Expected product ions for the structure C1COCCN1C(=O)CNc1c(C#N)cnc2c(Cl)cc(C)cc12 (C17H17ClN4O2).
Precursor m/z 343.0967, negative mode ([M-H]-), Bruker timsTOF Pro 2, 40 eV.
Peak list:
+++ above 30% of base peak | 201.022 [C11H6ClN2-],228.032 [C12H7ClN3-]
++ 5-30% | 216.033 [C11H7ClN3-],227.025,230.049 [C12H9ClN3-],256.027 [C13H7ClN3O-],343.096 [C17H16ClN4O2-]
+ below 5% | 90.009,179.050,188.016,192.056 [C12H6N3-],215.025,226.018 [C12H5ClN3-],241.005,255.020,257.035
Ion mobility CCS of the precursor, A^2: 191.5
